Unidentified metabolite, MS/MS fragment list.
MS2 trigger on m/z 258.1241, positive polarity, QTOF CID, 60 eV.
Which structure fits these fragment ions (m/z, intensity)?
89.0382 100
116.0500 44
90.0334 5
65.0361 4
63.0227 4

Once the [M+H]+ adduct is accounted for, M = 258.1241 - 1.0073 = 257.1168 Da.
Entry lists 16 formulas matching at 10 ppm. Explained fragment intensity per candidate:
C7H15N9S -1.1 ppm, 69%
C14H15N3O2 +1.5 ppm, 100%
C11H16FN3O3 -2.9 ppm, 72%
C7H12FN9O +7.5 ppm, 98%
Result: C14H15N3O2 (+1.5 ppm, RDBE 9). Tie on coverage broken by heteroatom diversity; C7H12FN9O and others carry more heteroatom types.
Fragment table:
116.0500 C8H6N+, loss of C6H10N2O2
89.0382 C7H5+, loss of C7H11N3O2
Rough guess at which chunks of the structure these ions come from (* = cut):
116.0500 *Cc1ccc(C#N)cc1
89.0382 *Cc1ccc(*)cc1
The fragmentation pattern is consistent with CC(C)(C)c1noc(=O)n1Cc1ccc(C#N)cc1, formula C14H15N3O2.
